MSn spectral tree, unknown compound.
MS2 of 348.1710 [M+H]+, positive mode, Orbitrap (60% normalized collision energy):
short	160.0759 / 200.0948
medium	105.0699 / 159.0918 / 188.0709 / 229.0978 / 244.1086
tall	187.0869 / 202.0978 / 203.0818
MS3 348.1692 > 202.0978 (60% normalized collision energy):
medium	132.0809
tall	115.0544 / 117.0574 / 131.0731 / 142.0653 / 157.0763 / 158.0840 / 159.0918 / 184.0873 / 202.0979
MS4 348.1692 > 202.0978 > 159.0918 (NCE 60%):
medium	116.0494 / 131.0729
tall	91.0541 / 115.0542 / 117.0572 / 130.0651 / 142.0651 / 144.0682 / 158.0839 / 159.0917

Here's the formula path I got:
C21H22N3O2+ -(C10H10O)-> C11H12N3O+ -(CHNO)-> C10H11N2+
Predicted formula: C21H21N3O2
Structure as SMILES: CC(=O)Nc1cc(C(=O)NC(C)c2ccccc2)c2ccc(C)nc2c1
Identify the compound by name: 7-ACETAMIDO-2-METHYL-N-(1-PHENYLETHYL)QUINOLINE-5-CARBOXAMIDE
